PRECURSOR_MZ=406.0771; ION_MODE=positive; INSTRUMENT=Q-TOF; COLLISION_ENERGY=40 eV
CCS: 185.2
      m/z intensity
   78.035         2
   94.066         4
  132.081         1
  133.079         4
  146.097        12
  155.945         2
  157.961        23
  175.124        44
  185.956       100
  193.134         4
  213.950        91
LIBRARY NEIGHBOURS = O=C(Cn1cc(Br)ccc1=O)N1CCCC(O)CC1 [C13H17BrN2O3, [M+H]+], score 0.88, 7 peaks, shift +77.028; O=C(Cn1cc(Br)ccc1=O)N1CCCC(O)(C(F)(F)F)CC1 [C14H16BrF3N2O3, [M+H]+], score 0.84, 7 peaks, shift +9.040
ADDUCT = [M+H]+
FORMULA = C18H20BrN3O3
FRAGMENTS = 213.950 C7H5BrNO2+, 185.956 C6H5BrNO+, 175.124 C11H15N2+
RDBE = 10
SMILES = O=C(Cn1cc(Br)ccc1=O)N1CCC(O)(Cc2ccncc2)CC1
